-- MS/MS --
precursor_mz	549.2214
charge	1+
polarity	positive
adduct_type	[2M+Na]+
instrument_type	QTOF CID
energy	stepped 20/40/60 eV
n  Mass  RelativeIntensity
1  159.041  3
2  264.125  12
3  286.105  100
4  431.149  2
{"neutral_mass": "263.1158", "formula": "C14H17NO4", "fragments": "286.105 C14H17NNaO4+", "smiles": "O=C(Cc1ccccc1)N1CCCC(O)(C(=O)O)C1"}
